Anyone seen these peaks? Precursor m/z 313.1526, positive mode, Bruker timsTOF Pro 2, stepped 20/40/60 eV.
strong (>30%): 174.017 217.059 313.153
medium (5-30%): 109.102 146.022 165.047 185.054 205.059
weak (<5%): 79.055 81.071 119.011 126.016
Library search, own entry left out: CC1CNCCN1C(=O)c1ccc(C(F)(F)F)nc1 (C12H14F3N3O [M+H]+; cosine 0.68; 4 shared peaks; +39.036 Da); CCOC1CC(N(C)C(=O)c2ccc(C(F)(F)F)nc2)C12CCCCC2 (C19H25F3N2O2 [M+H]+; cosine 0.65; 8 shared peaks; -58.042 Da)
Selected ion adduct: [M+H-H2O]+
Neutral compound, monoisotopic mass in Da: 330.1555
Candidate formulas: C16H21F3N2O2 (+1.1 ppm), C10H23FN4O7 (+2.5 ppm), C21H24ClF (+2.5 ppm), C12H28FN2O3PS (+5.0 ppm), C16H24F2N2OS (-5.6 ppm); 46 CHNOPSFCl formulas within 10 ppm
Elemental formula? C16H21F3N2O2
SMILES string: CN(CC1(O)CCCCCC1)C(=O)c1ccncc1C(F)(F)F
Identify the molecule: N-[(1-hydroxycycloheptyl)methyl]-N-methyl-3-(trifluoromethyl)pyridine-4-carboxamide
